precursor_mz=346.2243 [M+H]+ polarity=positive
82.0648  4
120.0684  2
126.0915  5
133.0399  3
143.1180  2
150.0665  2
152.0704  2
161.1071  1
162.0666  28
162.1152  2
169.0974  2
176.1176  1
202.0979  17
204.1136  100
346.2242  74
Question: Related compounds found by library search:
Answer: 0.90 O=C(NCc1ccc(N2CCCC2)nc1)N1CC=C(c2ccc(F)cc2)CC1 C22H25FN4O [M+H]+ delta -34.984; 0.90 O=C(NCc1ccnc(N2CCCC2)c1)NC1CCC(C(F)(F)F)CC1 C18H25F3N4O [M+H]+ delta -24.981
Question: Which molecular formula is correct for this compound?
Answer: C18H27N5O2
Question: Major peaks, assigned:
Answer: 204.1136 C11H14N3O+; 202.0979 C11H12N3O+; 162.0666 C8H8N3O+; 126.0915 C7H12NO+; 82.0648 C5H8N+
Question: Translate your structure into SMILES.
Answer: N1(C(=O)NCc2ccnc(N3CCCC3)c2)CCC(CC(N)=O)CC1
Question: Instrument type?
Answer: Bruker timsTOF Pro 2
Question: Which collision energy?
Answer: 20/40/60 eV combined
Question: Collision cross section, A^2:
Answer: 180.4
